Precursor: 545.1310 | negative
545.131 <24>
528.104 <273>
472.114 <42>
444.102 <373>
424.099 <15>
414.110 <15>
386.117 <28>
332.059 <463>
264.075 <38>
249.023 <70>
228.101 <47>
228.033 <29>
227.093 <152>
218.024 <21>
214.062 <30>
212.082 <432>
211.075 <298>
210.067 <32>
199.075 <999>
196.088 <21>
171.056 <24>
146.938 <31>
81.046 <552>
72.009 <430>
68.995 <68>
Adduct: [M-H]-
Formula: C25H22ClF3N6O3
Fragments: 528.104 C25H18ClF3N5O3-, 227.093 C12H11N4O-, 212.082 C12H10N3O-, 81.046 C4H5N2-, 72.009 C2H2NO2-
Class: Organic acids and derivatives > Carboxylic acids and derivatives > Amino acids, peptides, and analogues
Name: Telotristat
Smiles: Cc1ccn(-c2cc(Cl)ccc2C(Oc2cc(-c3ccc(CC(N)C(=O)O)cc3)nc(N)n2)C(F)(F)F)n1
Instrument: Orbitrap ID-X
Collision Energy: NCE 30%
